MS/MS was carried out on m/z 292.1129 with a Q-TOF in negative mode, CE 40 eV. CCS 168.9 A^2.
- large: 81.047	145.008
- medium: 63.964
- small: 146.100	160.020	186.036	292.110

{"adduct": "[M-H]-", "formula": "C14H19N3O2S", "smiles": "Cc1cc(C)cc(C(C)NS(=O)(=O)c2cn(C)cn2)c1"}
